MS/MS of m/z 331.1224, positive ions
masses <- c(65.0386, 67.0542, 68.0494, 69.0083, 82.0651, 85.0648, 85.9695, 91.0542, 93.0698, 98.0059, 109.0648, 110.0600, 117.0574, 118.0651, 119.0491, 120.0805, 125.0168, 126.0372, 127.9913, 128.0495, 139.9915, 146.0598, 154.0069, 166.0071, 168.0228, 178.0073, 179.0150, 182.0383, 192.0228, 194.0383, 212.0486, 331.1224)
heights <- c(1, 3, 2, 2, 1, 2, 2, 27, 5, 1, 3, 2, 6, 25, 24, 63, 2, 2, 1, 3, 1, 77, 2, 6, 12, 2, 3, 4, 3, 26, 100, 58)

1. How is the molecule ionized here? [M+H]+
2. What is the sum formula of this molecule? C16H18N4O2S
3. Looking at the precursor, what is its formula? C16H19N4O2S+
4. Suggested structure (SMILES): O=C(Nc1nnc(C2CCOCC2)s1)N1Cc2ccccc2C1
5. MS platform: Orbitrap ID-X
6. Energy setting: merged NCE 20/30/60
